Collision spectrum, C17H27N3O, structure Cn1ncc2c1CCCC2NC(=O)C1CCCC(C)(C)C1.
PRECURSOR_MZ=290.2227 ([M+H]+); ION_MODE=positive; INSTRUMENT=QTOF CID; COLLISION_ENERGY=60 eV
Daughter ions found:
mass/charge	height	label
77.039	19	C6H5+
93.058	21	C6H7N+
94.066	38	C6H8N+
108.081	15	C7H10N+
119.061	18	C7H7N2+
120.068	20	C7H8N2+
135.092	100	C8H11N2+
